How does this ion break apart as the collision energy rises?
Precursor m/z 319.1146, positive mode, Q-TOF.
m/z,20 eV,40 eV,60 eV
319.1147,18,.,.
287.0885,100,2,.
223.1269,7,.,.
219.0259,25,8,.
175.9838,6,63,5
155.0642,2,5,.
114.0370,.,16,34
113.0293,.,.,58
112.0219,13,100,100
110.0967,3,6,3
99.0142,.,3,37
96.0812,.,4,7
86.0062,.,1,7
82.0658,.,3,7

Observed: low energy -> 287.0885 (C12H19N2O2S2+) base peak; high energy -> 112.0219 (C5H6NS+) base peak.
Q: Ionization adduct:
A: [M+H]+
Q: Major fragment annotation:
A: 287.0885 C12H19N2O2S2+, 219.0259 C7H11N2O2S2+, 175.9838 C5H6NO2S2+, 114.0370 C5H8NS+, 113.0293 C5H7NS+, 112.0219 C5H6NS+, 99.0142 C4H5NS+
Q: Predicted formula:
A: C13H22N2O3S2
Q: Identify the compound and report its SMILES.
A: CCc1ncc(S(=O)(=O)N2CCCC(C)(OC)CC2)s1
